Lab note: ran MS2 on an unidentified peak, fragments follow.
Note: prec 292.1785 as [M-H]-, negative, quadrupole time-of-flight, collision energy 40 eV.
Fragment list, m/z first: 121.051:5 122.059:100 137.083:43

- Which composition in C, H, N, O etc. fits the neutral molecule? C14H23N5O2
- Which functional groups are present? methoxy; urea; pyrimidine
- Write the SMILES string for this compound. COCC1(CNC(=O)Nc2cnc(N(C)C)nc2)CCC1
